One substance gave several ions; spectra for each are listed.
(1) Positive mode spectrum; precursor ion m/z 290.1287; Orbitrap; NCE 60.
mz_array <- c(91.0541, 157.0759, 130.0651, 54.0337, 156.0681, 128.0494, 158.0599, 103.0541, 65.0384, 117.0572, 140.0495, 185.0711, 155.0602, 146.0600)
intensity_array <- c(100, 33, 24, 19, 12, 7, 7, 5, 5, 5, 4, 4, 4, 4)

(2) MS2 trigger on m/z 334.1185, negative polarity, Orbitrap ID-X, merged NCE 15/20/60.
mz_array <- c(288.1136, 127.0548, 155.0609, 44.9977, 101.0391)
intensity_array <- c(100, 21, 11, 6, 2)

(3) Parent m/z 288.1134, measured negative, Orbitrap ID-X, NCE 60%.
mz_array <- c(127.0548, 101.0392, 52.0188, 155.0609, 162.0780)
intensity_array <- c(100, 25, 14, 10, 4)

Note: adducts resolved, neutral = 289.1214 from 290.1287 as [M+H]+, 289.1203 from 334.1185 as [M+HCOO]-, 289.1207 from 288.1134 as [M-H]-.
{"formula": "C18H15N3O", "fragments": "from the [M+H]+ precursor, 157.0759 C10H9N2+, 156.0681 C10H8N2+, 140.0495 C10H6N+, 117.0572 C8H7N+, 91.0541 C7H7+", "smiles": "O=C(NCc1ccccc1)c1cnnc(-c2ccccc2)c1"}
